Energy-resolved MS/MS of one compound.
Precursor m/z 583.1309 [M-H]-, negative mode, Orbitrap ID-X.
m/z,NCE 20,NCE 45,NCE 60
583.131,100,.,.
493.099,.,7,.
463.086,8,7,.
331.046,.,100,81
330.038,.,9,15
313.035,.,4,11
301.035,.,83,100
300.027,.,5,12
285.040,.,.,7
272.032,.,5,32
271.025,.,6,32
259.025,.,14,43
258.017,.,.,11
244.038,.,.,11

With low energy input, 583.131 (C25H27O16-) is the prominent product ion; with high energy input, 301.035 (C15H9O7-) is.
- Determine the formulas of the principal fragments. 331.046 C16H11O8-; 330.038 C16H10O8-; 313.035 C16H9O7-; 301.035 C15H9O7-; 300.027 C15H8O7-; 272.032 C14H8O6-; 271.025 C14H7O6-; 259.025 C13H7O6-
- Deduce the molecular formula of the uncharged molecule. C25H28O16
- Compound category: Organoheterocyclic compounds / Benzopyrans
- Any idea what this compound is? Neomangiferin
- SMILES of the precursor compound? C(O)C1OC(Oc2cc3c(=O)c4c(O)c(C5OC(CO)C(O)C(O)C5O)c(O)cc4oc3cc2O)C(O)C(O)C1O
